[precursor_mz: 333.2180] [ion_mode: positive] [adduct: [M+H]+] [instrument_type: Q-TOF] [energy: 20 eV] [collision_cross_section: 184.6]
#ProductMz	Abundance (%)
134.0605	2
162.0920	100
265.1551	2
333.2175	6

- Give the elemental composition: C19H28N2O3
- Major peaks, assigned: 162.0920 C10H12NO+
- What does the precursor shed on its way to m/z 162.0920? C9H17NO2
- Identify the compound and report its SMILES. C1(NC(=O)C(CC)OC2CCCC2)CCCOC1c1ccncc1
- Proper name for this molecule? 2-(cyclopentyloxy)-N-[(2R,3S)-2-(pyridin-4-yl)oxan-3-yl]butanamide
